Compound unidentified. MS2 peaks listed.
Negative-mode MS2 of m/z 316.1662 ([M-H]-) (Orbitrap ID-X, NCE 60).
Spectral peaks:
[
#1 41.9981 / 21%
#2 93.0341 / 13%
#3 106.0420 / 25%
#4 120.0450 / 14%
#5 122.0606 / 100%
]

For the [M-H]- case the neutral comes to 316.1662 + 1.0073 = 317.1735 Da.
For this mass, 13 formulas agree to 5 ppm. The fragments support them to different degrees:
C12H24ClN7O +1.2 ppm, 100%
C17H23N3O3 -1.5 ppm, 100%
C11H24N7O2P +1.8 ppm, 100%
C10H20FN9O2 +3.4 ppm, 100%
C10H23N9OS -3.6 ppm, 100%
Rather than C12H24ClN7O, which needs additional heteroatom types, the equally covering C17H23N3O3 is selected (-1.5 ppm, RDBE 8).
How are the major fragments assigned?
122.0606 C7H8NO-, loss of C10H14N2O2
120.0450 C7H6NO-, loss of C10H16N2O2
93.0341 C6H5O-, loss of C11H17N3O2
41.9981 CNO-, loss of C16H22N2O2; cyanate
The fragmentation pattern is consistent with O=C(NCc1cccc(O)c1)NC1CCN(C(=O)C2CC2)CC1, formula C17H23N3O3.
